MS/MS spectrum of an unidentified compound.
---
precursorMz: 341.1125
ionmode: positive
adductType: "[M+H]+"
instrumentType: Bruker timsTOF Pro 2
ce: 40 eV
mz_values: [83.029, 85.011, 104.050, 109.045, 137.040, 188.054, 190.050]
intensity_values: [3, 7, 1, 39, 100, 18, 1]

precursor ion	C19H18FN2OS+
fragments	137.040 C8H6FO+, 109.045 C7H6F+
diagnostic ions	109.045 = fluorobenzyl
formula	C19H17FN2OS
smiles	C(=O)(NCCc1csc(-c2ccccc2)n1)c1cccc(F)c1C
name	3-fluoro-2-methyl-N-[2-(2-phenyl-1,3-thiazol-4-yl)ethyl]benzamide
